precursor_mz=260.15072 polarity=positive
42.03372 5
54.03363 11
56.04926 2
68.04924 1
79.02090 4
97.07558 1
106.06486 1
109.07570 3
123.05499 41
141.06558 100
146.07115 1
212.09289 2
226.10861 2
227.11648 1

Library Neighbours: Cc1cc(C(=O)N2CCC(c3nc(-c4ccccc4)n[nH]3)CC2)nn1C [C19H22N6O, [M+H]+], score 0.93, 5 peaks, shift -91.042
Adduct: [M+H]+
Candidate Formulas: C13H17N5O (+0.5 ppm), C13H25NS2 (+2.3 ppm), C10H18FN5O2 (-3.9 ppm)
Formula: C13H17N5O
Fragments: 123.05499 C6H7N2O+, 109.07570 C6H9N2+, 42.03372 C2H4N+
Smiles: Cc1cc(C(=O)Nc2cccnc2N(C)C)nn1C
Instrument: Orbitrap ID-X
Collision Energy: NCE 60%
